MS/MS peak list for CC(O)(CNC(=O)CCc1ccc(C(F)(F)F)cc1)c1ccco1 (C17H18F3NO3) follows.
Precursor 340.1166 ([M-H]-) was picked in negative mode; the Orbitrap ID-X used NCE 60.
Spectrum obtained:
strong (>30%): 41.998 [CNO-] 70.030 [C3H4NO-] 72.045 [C3H6NO-] 98.025 [C4H4NO2-] 145.027 [C7H4F3-] 159.043 [C8H6F3-] 171.043 [C9H6F3-] 179.032 [C10H5F2O-] 199.038 [C10H6F3O-]
medium (5-30%): 58.030 [C2H4NO-] 67.019 [C4H3O-] 151.036 [C9H5F2-] 153.052 [C9H7F2-] 193.048 [C11H7F2O-] 213.054 [C11H8F3O-] 272.092
